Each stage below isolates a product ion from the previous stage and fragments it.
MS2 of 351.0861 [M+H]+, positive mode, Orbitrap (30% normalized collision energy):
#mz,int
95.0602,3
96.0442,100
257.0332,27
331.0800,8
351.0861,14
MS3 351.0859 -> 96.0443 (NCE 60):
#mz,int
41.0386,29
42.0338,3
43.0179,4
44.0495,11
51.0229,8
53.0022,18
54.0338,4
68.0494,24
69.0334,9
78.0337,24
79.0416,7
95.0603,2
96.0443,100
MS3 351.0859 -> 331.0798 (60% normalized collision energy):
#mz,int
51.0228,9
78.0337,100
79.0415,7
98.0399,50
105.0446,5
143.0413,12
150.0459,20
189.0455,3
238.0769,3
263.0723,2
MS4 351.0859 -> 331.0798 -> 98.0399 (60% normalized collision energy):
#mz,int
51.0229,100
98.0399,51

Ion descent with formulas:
C16H11F4N4O+ -(FH)-> C16H10F3N4O+
FORMULA: C16H10F4N4O
SMILES: O=C(Nc1ccncc1)c1cnn(-c2ccccc2F)c1C(F)(F)F
